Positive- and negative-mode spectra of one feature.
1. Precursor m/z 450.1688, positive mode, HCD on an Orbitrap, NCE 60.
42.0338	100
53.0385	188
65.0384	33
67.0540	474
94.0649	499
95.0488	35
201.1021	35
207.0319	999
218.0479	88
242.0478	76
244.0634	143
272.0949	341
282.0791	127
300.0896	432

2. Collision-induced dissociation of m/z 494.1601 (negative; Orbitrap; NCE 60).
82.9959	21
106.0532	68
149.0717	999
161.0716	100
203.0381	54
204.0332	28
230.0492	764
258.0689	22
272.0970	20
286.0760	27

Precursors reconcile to 449.1615 from 450.1688 as [M+H]+; 449.1619 from 494.1601 as [M+HCOO]-.
Q: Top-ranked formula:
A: C24H24ClN5O2
Q: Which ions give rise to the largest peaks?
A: from the [M+H]+ precursor, 300.0896 C16H15ClN3O+, 272.0949 C15H15ClN3+, 94.0649 C6H8N+, 67.0540 C5H7+, 53.0385 C4H5+
Q: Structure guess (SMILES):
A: c1(NC(C)=O)ccc(NC(=O)C2CCCN(c3ccc(-c4ccc(Cl)cc4)nn3)C2)cc1
